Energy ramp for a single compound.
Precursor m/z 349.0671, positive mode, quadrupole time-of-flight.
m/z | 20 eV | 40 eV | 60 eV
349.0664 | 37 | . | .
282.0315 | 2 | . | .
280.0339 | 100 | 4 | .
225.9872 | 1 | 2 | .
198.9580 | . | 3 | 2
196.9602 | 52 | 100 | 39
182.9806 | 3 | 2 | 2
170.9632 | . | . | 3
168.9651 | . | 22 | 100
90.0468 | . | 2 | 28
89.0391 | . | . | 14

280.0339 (C13H15BrNO+) is most intense at low collision energy but is overtaken by 168.9651 (C7H6Br+) at high collision energy.
{"adduct": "[M+H]+", "fragments": "280.0339 C13H15BrNO+; 196.9602 C8H6BrO+; 168.9651 C7H6Br+; 90.0468 C7H6+; 89.0391 C7H5+", "formula": "C15H17BrN4O", "smiles": "Cc1cc(Br)cc(C(=O)N2CCC(n3cncn3)CC2)c1"}
